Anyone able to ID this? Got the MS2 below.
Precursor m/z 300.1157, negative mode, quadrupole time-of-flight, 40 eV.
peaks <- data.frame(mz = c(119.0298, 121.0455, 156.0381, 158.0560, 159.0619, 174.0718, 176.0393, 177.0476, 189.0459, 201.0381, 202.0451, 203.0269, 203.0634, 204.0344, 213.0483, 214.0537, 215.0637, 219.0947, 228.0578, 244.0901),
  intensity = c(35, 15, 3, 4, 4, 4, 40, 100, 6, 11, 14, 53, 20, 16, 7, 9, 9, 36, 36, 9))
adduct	[M-H]-
neutral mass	301.1227
precursor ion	C16H15FN3O2-
fragments	244.0901 C13H11FN3O-, 228.0578 C12H7FN3O-, 219.0947 C12H12FN2O-, 204.0344 C10H5FN2O2-, 203.0634 C11H8FN2O-, 203.0269 C10H4FN2O2-, 177.0476 C9H6FN2O-, 176.0393 C9H5FN2O-
formula	C16H16FN3O2
rdbe	10
groups	amide; benzene ring; pyrazole; aryl fluoride; alkyne
smiles	C#CCNC(=O)c1c(-c2ccc(F)cc2)[nH]n(C(C)C)c1=O
